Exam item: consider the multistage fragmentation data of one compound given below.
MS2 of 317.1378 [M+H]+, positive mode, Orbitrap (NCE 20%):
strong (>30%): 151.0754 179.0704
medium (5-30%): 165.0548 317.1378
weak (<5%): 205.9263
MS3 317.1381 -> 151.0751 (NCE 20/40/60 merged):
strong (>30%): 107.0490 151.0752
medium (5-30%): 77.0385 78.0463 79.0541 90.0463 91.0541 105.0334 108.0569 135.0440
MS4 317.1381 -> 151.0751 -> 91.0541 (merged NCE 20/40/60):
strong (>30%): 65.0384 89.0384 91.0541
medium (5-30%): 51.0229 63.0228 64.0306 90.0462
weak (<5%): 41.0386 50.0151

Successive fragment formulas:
C18H21O5+ -(C9H10O3)-> C9H11O2+ -(C2H4O2)-> C7H7+
Which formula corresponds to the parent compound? C18H20O5. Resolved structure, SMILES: COc1ccc(CC(=O)c2ccc(OC)c(OC)c2)cc1OC.
